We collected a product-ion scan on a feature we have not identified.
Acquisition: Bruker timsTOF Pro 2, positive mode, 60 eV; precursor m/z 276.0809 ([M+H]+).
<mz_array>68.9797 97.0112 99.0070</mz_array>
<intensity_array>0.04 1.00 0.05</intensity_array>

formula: C13H13N3O2S
groups: furan; thiophene
smiles: s1cccc1CNc1nnc(-c2cc(C)oc2C)o1
